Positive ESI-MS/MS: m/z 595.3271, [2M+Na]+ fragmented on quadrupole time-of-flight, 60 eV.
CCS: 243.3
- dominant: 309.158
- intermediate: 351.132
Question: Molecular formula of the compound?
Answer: C17H22N2O2
Question: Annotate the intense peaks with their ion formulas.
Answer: 309.158 C17H22N2NaO2+
